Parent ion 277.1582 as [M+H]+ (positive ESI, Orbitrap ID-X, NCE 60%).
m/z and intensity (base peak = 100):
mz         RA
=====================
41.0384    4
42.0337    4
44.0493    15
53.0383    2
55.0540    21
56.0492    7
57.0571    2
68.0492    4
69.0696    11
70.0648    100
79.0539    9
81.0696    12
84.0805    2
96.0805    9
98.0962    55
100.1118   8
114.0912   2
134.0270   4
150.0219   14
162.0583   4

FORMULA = C12H24N2O3S
NAME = 2-[1-(azepane-1-sulfonyl)pyrrolidin-2-yl]ethan-1-ol
SMILES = O=S(=O)(N1CCCCCC1)N1CCCC1CCO
